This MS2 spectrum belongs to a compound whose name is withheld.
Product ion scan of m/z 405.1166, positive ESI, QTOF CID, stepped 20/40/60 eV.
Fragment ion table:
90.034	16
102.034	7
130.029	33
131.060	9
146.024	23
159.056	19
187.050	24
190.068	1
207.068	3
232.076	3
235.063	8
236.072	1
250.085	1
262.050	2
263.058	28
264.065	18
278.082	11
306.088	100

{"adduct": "[M+H]+", "formula": "C19H15F3N4O3", "smiles": "Cn1nc(C(=O)Nc2ccccc2C(=O)NCC(F)(F)F)c2ccccc2c1=O"}
